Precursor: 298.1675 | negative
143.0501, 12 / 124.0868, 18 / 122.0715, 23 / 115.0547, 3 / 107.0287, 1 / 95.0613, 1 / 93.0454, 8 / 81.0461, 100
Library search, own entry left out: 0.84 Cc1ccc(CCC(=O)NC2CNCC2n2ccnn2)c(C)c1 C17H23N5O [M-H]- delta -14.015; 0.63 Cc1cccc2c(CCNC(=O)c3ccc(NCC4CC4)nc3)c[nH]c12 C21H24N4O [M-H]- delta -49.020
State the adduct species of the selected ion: [M-H]-
Theoretical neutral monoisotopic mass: 299.1746
Neutral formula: C16H21N5O
Give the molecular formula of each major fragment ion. 124.0868 C6H10N3-; 122.0715 C6H8N3-; 81.0461 C4H5N2-
Going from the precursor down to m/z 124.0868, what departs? C10H10N2O
Candidate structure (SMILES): Cc1ccccc1CCC(=O)NC1CNCC1n1ccnn1
Instrument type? Bruker timsTOF Pro 2
CE: 60 eV
Collision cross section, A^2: 174.4
